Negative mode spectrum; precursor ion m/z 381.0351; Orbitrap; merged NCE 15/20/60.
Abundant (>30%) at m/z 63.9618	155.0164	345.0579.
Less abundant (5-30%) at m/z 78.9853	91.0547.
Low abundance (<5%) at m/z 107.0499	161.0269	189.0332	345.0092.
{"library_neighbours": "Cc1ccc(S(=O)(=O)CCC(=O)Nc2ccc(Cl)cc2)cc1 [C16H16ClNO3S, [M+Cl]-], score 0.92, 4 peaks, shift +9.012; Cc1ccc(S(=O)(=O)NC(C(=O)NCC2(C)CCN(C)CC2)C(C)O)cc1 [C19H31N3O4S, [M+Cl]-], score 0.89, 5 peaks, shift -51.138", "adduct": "[M+Cl]-", "candidate_formulas": "C13H18N2O5S2 (0.0 ppm), C8H17Cl2FN8S (-0.3 ppm), C10H14ClF3N4O4 (+0.4 ppm), C8H13F3N6O4S (-4.1 ppm); 59 CHNOPSFCl formulas within 5 ppm", "formula": "C13H18N2O5S2", "fragments": "345.0579 C13H17N2O5S2-, 78.9853 CH3O2S-, 63.9618 O2S-", "rdbe": "6", "smiles": "C1CC(CC(=O)NNS(=O)(=O)c2ccc(C)cc2)CS1(=O)=O"}
